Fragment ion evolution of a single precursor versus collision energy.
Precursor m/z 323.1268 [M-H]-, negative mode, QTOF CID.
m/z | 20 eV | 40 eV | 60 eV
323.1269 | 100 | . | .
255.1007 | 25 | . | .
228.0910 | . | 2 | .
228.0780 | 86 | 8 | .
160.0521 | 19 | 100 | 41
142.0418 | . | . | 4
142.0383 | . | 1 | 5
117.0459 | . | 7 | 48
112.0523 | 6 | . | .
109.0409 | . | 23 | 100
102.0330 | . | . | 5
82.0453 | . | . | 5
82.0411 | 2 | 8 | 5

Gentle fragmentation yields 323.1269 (C16H15N6O2-) as the main ion, while stronger fragmentation makes 109.0409 (C5H5N2O-) the main ion.
1. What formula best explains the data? C16H16N6O2
2. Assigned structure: Cc1nc(CNC(=O)c2cccc(-c3noc(C4CC4)n3)c2)n[nH]1
3. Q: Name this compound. 3-(5-cyclopropyl-1,2,4-oxadiazol-3-yl)-N-[(5-methyl-1H-1,2,4-triazol-3-yl)methyl]benzamide
